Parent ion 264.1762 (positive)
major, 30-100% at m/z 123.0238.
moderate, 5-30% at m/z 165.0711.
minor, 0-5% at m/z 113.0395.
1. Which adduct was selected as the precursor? [M+H]+
2. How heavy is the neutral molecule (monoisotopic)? 263.1685
3. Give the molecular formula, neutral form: C16H22FNO
4. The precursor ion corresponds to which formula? C16H23FNO+
5. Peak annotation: 165.0711 C10H10FO+, 123.0238 C7H4FO+
6. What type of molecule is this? Organic oxygen compounds > Organooxygen compounds > Carbonyl compounds
7. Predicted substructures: ketone, tertiary amine, benzene ring, piperidine, aryl fluoride
8. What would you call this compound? Melperone
9. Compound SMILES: CC1CCN(CCCC(=O)c2ccc(F)cc2)CC1
10. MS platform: Orbitrap ID-X
11. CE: 60% (normalized)
